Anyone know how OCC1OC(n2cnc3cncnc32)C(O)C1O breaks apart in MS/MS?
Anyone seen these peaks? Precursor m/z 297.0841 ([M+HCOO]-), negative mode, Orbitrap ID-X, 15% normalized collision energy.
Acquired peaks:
(44.998, 5%)
(119.036, 100%)
(251.078, 8%)
(297.083, 3%)
